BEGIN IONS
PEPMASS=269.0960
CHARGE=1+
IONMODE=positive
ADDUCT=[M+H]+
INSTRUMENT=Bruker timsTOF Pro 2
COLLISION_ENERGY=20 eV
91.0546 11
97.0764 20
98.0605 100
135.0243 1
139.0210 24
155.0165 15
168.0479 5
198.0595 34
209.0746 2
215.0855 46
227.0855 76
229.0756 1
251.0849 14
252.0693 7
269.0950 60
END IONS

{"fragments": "227.0855 C10H15N2O2S+; 215.0855 C9H15N2O2S+; 198.0595 C9H12NO2S+; 139.0210 C7H7OS+; 98.0605 C5H8NO+", "formula": "C12H16N2O3S", "name": "1-(4-methylbenzenesulfonyl)-1,4-diazepan-5-one", "smiles": "Cc1ccc(S(=O)(=O)N2CCNC(=O)CC2)cc1"}
